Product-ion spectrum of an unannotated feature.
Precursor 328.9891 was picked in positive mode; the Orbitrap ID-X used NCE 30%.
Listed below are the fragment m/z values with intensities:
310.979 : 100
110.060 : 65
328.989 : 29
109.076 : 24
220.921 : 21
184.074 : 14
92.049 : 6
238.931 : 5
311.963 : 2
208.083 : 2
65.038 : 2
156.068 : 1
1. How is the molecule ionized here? [M+H]+
2. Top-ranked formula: C10H9IN4O
3. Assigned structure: O=C(NCc1ccccn1)c1[nH]ncc1I
